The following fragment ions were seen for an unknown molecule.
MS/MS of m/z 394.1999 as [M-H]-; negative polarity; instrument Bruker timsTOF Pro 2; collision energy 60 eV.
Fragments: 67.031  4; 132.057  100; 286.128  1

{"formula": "C20H25N7O2", "smiles": "CC(C(=O)Nc1nc2ccccc2n1CCCn1ccnc1)N1CCNCC1=O"}
